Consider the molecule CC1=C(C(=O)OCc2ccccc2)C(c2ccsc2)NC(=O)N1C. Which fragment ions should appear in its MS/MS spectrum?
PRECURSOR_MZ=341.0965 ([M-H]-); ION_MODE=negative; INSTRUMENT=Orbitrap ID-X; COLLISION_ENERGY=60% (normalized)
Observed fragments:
91.0545 15 C7H7-
107.9906 14 C5H2NS-
135.0015 63 C6H3N2S-
136.0092 100 C6H4N2S-
137.0170 44 C6H5N2S-
162.9963 36
222.0459 10 C10H10N2O2S-
255.0586 36
